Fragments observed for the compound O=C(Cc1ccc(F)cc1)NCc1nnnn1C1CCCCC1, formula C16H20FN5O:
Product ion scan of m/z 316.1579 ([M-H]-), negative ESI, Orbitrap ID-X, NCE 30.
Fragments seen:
m/z (Th) | Relative intensity %
42.0093 | 32
98.0466 | 15
109.0452 | 8
123.0921 | 100
164.0509 | 3
191.0615 | 3
234.0787 | 78
316.1568 | 47
